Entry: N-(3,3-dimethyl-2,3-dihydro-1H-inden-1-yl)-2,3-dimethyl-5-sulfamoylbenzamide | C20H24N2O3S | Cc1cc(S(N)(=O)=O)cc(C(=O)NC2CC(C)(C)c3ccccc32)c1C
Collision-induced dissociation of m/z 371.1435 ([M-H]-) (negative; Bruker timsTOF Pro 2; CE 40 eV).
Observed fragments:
Low (<5%): [80.051]
Mid (5-30%): [158.097 [C11H12N-] 184.044 [C8H10NO2S-] 371.146 [C20H23N2O3S-]]
High (>30%): [79.982 [H2NO2S-]]
